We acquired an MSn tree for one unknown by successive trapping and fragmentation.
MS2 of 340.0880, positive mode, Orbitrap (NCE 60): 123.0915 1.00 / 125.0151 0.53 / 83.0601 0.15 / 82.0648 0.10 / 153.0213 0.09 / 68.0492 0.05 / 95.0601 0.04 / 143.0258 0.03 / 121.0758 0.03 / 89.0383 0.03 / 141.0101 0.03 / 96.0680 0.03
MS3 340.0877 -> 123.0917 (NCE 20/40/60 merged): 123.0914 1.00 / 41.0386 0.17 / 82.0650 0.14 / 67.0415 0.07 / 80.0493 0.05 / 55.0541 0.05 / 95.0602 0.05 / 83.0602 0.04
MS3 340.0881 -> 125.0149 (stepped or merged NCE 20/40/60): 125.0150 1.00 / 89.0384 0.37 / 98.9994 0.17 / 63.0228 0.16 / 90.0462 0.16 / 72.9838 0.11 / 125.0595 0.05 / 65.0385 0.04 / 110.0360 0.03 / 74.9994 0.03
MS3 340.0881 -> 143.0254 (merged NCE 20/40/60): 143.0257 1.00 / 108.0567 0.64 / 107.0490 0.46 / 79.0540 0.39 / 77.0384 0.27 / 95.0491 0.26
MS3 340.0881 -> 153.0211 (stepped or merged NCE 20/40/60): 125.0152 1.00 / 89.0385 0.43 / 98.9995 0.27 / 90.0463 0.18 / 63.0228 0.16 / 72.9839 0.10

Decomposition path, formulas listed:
C15H19ClN3O2S+ -(C8H8ClNO2S)-> C7H11N2+
C15H19ClN3O2S+ -(C8H13N3O2S)-> C7H6Cl+
{"adduct": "[M+H]+", "formula": "C15H18ClN3O2S", "smiles": "Cc1c(Cl)cccc1S(=O)(=O)N1CC(Cn2ccnc2C)C1"}
